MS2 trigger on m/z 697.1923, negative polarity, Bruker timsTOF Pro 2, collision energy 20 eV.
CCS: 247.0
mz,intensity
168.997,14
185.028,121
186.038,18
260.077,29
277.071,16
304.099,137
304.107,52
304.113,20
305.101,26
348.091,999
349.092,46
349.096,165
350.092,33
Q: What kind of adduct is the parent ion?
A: [2M-H]-
Q: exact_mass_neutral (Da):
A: 349.0984
Q: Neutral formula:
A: C17H19NO5S
Q: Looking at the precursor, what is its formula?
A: C34H37N2O10S2-
Q: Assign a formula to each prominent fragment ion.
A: 348.091 C17H18NO5S-; 185.028 C8H9O3S-
Q: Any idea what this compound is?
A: 2-ethoxy-5-[methyl(4-methylphenyl)sulfamoyl]benzoic acid
Q: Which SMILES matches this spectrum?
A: CCOc1ccc(S(=O)(=O)N(C)c2ccc(C)cc2)cc1C(=O)O
